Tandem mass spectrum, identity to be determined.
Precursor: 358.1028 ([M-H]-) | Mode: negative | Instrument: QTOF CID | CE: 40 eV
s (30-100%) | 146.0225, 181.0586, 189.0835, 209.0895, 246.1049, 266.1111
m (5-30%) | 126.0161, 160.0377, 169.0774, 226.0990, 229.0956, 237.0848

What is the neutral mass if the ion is [M-H]-? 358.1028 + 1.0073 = 359.1101 Da.
There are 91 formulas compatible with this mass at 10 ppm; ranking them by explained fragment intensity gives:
C10H14FN9O5 -0.3 ppm, 100%
C18H18FN3O2S -0.8 ppm, 100%
C13H19ClFN7S +1.5 ppm, 100%
C15H16F3N3O4 +2.2 ppm, 100%
C13H13N9O4 +2.9 ppm, 100%
Both C15H16F3N3O4 and C13H13N9O4 annotate the same product ions, yet the formula is C15H16F3N3O4 (+2.2 ppm, RDBE 8).
Interpretation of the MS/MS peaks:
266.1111 C13H14F2N3O-, loss of C2HFO3
237.0848 C12H11F2N2O-, loss of C3H4FNO3
229.0956 C11H12F3N2-, loss of C4H3NO4
226.0990 C13H12N3O-, loss of C2H3F3O3
146.0225 C6H3F3N-, loss of C9H12N2O4
126.0161 C6H2F2N-, loss of C9H13FN2O4
Which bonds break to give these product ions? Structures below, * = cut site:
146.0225 *c1ccc(C(F)(F)F)cn1
The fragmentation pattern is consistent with c1nc(C(=O)N2CC(C(=O)NC)CCC2C(=O)O)ccc1C(F)(F)F, formula C15H16F3N3O4.
